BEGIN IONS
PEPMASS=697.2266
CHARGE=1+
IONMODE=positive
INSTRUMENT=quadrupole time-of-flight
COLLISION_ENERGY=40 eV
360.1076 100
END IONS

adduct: [2M+Na]+
formula: C17H15N5O3
fragments: 360.1076 C17H15N5NaO3+
